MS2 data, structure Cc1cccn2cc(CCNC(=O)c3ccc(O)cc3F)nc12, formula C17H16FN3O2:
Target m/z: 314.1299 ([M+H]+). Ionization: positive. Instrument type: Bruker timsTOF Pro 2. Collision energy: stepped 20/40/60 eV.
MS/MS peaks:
# Low abundance (0-5%)
111.0246 [C6H4FO+] 144.0682 [C9H8N2+] 146.0839 [C9H10N2+] 158.0839 [C10H10N2+]
# Less abundant (5-30%)
147.0922 [C9H11N2+] 83.0295 [C5H4F+] 92.0498 [C6H6N+] 176.1187 [C10H14N3+]
# Abundant (30-100%)
159.0923 314.1307 [C17H17FN3O2+] 139.0195 [C7H4FO2+]
